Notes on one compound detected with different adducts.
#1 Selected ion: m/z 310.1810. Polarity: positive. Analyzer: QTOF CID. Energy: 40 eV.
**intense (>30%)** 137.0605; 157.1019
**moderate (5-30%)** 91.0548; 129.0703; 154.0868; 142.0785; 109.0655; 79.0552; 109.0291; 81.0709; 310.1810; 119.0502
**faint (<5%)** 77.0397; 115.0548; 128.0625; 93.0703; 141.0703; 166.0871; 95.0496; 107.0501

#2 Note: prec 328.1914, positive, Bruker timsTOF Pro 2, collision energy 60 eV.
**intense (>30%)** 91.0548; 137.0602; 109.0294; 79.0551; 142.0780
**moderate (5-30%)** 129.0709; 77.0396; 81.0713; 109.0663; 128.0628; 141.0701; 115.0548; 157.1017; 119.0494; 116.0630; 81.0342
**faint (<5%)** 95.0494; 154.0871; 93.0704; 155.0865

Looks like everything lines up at 327.1843 from 310.1810 as [M+H-H2O]+; 327.1841 from 328.1914 as [M+H]+ neutral.
Formula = C20H25NO3
Fragments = from the [M+H-H2O]+ precursor, 157.1019 C12H13+; 154.0868 C8H12NO2+; 137.0605 C8H9O2+; 129.0703 C10H9+; 91.0548 C7H7+
Name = N-({8-hydroxypentacyclo[5.4.0.0^{2,6}.0^{3,10}.0^{5,9}]undecan-8-yl}methyl)-3-(propan-2-yl)furan-2-carboxamide
Smiles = CC(C)c1ccoc1C(=O)NCC1(O)C2C3CC4C5C3CC2C5C41
